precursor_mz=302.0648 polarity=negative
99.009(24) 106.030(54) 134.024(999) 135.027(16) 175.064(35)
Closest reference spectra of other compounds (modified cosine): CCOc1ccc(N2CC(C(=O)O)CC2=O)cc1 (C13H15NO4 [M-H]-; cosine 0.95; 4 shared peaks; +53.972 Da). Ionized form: [M-H]-. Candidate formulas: C13H12F3NO4 (+0.8 ppm), C9H14N5O5P (-3.9 ppm), C9H19FNO5PS (+5.0 ppm); 49 CHNOPSFCl formulas within 10 ppm. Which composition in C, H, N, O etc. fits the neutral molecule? C13H12F3NO4. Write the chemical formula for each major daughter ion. 175.064 C10H9NO2-, 134.024 C7H4NO2-, 106.030 C6H4NO-. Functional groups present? carboxylic acid, lactam, benzene ring, trifluoromethyl. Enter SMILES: C1(=O)CC(C(=O)O)CN1c1ccc(OCC(F)(F)F)cc1. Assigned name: 5-oxo-1-[4-(2,2,2-trifluoroethoxy)phenyl]pyrrolidine-3-carboxylic acid. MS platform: Bruker timsTOF Pro 2. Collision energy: 40 eV. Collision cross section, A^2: 182.6.
